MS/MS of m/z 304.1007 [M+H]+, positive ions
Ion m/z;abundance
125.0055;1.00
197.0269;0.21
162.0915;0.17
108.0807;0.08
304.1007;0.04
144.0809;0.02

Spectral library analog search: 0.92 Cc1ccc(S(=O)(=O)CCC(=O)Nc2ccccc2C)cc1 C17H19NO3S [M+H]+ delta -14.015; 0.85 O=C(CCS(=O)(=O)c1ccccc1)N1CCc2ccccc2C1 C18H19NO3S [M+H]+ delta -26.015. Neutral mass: 303.0929. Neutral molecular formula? C16H17NO3S. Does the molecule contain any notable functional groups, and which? amide; sulfone; benzene ring. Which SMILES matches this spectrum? Cc1ccccc1NC(=O)CCS(=O)(=O)c1ccccc1. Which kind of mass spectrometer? Orbitrap ID-X. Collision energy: 20% (normalized).
